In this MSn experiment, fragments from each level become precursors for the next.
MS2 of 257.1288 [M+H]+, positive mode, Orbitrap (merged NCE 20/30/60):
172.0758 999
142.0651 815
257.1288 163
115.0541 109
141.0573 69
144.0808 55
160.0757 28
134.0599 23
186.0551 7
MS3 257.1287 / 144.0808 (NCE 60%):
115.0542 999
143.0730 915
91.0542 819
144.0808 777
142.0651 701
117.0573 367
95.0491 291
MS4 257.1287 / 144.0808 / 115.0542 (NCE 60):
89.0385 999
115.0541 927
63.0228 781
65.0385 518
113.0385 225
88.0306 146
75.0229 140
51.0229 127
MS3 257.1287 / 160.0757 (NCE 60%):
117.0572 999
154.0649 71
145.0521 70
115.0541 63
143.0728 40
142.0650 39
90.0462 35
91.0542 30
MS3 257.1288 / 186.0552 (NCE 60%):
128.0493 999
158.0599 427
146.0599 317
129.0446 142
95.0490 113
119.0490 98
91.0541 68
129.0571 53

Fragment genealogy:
C15H17N2O2+, minus C5H7NO2 gives C10H10N+, minus CH3N gives C9H7+
C15H17N2O2+, minus C5H7NO gives C10H10NO+
C15H17N2O2+, minus C4H9N gives C11H8NO2+
formula: C15H16N2O2
smiles: COc1ccc2cccnc2c1CNC(=O)C1CC1
